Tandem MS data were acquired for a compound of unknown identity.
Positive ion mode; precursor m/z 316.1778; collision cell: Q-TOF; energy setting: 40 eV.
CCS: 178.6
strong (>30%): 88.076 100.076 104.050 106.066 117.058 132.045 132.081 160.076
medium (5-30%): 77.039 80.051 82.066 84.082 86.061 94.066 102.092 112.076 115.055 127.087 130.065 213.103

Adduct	[M+H]+
Formula	C16H21N5O2
Smiles	CN(CCO)Cc1cn(C2CCN(c3ccccc3)C2=O)nn1
